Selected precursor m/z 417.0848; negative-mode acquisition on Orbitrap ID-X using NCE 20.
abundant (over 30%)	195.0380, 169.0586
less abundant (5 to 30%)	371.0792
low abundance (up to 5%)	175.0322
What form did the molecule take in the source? [M+HCOO]-
Formula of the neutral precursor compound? C15H15F3N4O2S
Structure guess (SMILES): CC(NC(=O)Nc1csnc1-c1ccccc1)C(=O)NCC(F)(F)F
